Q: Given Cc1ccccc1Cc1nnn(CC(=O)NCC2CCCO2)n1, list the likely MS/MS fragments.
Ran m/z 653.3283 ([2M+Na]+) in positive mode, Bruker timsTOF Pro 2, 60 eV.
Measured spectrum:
strong (>30%): 123.0660 151.0613 310.1525
medium (5-30%): 108.0543 123.0298 162.0657 167.0598 206.0908 338.1588
weak (<5%): 124.0739 137.0463 193.0960
